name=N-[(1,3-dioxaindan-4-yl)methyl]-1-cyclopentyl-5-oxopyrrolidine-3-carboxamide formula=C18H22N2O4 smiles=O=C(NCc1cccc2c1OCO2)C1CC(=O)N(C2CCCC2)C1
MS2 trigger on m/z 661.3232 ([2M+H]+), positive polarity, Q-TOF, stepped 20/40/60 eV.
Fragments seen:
BEGIN PEAKS
> 98.097 0.083 [C6H12N+]
> 135.045 0.315 [C8H7O2+]
> 234.077 0.036 [C12H12NO4+]
> 263.103 0.061 [C13H15N2O4+]
> 331.165 1.000 [C18H23N2O4+]
END PEAKS
CCS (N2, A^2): 250.7
